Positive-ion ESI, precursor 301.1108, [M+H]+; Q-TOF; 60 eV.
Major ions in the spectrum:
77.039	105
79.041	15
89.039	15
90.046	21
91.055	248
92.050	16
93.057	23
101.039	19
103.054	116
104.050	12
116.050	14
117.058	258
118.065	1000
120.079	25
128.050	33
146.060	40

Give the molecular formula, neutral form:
C17H17ClN2O
Write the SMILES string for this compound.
O=C(NCCc1cccc(Cl)c1)C1CC1c1cccnc1
